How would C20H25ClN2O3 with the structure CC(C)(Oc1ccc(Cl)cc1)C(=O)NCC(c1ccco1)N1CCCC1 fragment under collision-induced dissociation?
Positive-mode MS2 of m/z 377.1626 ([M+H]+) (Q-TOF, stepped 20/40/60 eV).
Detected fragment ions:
135.081 -- 1.000
81.034 -- 0.489
306.090 -- 0.387
150.092 -- 0.343
377.164 -- 0.282
107.086 -- 0.213
72.081 -- 0.203
91.055 -- 0.195
Ion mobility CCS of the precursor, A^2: 194.3
